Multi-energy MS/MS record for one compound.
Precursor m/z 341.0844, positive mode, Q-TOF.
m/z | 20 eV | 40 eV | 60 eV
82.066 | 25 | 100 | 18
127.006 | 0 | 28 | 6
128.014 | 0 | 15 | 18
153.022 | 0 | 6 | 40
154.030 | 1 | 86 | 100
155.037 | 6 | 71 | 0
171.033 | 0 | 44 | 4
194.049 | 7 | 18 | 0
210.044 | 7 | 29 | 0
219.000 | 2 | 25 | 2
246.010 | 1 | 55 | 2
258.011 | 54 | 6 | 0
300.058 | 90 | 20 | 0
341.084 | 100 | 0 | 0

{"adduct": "[M+H]+", "fragments": "300.058 C12H15ClN3O2S+, 258.011 C9H9ClN3O2S+, 246.010 C8H9ClN3O2S+, 219.000 C7H8ClN2O2S+, 155.037 C7H8ClN2+, 153.022 C7H6ClN2+, 127.006 C5H4ClN2+, 82.066 C5H8N+", "formula": "C14H17ClN4O2S", "smiles": "CC(CC#N)NS(=O)(=O)c1cnc(N2CC=CCC2)c(Cl)c1", "name": "3'-chloro-N-(1-cyanopropan-2-yl)-3,6-dihydro-2H-[1,2'-bipyridine]-5'-sulfonamide"}
